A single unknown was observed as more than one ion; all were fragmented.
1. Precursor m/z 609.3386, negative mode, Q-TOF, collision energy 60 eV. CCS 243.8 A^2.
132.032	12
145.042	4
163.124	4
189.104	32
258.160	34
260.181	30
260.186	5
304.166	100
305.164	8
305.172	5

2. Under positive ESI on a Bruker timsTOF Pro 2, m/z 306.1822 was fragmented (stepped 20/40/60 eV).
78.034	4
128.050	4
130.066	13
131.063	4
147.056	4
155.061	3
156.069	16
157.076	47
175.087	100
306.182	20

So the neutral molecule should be 305.1729 from 609.3386 as [2M-H]-; 305.1749 from 306.1822 as [M+H]+.
Q: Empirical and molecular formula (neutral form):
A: C16H23N3O3
Q: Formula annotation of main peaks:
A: from the [2M-H]- precursor, 304.166 C16H22N3O3-; 258.160 C15H20N3O-; 189.104 C11H13N2O-; 163.124 C10H15N2-; 145.042 C8H5N2O-
Q: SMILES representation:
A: CC(C)CC(NC(=O)c1cccnc1N1CCCC1)C(=O)O
